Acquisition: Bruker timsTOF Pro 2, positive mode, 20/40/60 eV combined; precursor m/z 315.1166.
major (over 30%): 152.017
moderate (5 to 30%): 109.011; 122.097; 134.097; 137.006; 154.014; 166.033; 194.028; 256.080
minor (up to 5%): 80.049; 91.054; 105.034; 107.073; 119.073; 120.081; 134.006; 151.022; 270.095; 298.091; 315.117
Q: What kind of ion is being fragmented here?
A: [M+H]+
Q: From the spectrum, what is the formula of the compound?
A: C17H18N2O2S
Q: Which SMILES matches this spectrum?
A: Cc1cccc(N(C)C(=O)c2ccccc2SCC(N)=O)c1
